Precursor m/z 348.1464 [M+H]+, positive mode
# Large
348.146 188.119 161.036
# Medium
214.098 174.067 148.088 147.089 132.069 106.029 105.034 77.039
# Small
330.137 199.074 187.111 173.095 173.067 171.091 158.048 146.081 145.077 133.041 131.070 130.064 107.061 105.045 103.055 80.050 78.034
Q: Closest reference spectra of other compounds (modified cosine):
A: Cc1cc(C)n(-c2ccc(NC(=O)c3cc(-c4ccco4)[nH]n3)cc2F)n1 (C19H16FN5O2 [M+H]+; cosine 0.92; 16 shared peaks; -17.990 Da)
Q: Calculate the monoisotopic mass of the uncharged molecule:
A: 347.1382
Q: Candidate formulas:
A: C12H23F2NO8 (-0.1 ppm), C19H17N5O2 (+2.6 ppm), C13H19F2N5O4 (-4.0 ppm), C16H21N5O2S (-7.1 ppm), C11H24F3N5S2 (-9.8 ppm); 63 CHNOPSFCl formulas within 10 ppm
Q: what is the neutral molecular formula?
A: C19H17N5O2
Q: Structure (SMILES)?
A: Cc1cc(C)n(-c2ccc(NC(=O)c3cc(-c4ccco4)[nH]n3)cc2)n1
Q: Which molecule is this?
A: N-[4-(3,5-dimethyl-1H-pyrazol-1-yl)phenyl]-5-(furan-2-yl)-1H-pyrazole-3-carboxamide
Q: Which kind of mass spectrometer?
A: Bruker timsTOF Pro 2
Q: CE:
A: 20/40/60 eV combined
Q: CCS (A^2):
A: 193.8
